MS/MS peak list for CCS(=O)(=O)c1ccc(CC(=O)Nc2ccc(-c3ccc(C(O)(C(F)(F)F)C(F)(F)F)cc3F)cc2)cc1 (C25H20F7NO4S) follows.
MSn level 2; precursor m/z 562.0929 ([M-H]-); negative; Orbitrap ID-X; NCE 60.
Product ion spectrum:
68.995 [18] CF3-
106.042 [4]
154.009 [100]
183.048 [13] C9H11O2S-
186.000 [4]
282.055 [4] C14H8F4NO-
